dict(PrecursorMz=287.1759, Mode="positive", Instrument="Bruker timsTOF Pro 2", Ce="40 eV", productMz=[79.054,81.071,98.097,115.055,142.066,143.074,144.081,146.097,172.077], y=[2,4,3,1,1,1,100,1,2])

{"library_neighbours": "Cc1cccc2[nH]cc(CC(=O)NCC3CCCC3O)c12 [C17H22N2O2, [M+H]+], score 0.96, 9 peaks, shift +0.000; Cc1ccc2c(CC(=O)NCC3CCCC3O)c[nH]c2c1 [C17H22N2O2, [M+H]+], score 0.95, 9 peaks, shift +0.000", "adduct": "[M+H]+", "formula": "C17H22N2O2", "smiles": "Cc1cccc2c(CC(=O)NCC3CCCC3O)c[nH]c12"}
